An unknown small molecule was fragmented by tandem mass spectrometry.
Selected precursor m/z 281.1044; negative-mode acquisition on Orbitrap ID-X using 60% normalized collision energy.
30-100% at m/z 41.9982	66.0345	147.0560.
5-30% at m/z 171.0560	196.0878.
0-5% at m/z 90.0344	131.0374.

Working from [M-H]-: M = 281.1044 + 1.0073 = 282.1117 Da.
Searched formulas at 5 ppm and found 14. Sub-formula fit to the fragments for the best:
C15H14N4O2 0.0 ppm, 100%
C7H16ClFN8O -1.0 ppm, 97%
C8H14N10S -2.4 ppm, 26%
C12H15FN4O3 -4.0 ppm, 98%
C10H14F4N4O +4.6 ppm, 59%
Highest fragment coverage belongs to C15H14N4O2, which deviates by 0.0 ppm and has RDBE 11.
MS2 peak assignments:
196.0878 C12H10N3-, loss of C3H3NO2
171.0560 C10H7N2O-, loss of C5H6N2O
147.0560 C8H7N2O-, loss of C7H6N2O
90.0344 C6H4N-, loss of C9H9N3O2
66.0345 C4H4N-, loss of C11H9N3O2
41.9982 CNO-, loss of C14H13N3O; cyanate
Proposed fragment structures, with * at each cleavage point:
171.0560 *Nc1ccc2c(c1)C(=C(*)C)C(=O)N2
147.0560 *NC(=O)C(*)=C(C)c1ccc[nH]1
66.0345 *c1ccc[nH]1
Class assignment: Indoles and derivatives / Indolines
Correct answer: CC(=C1C(=O)Nc2ccc(NC(N)=O)cc21)c1ccc[nH]1 with formula C15H14N4O2
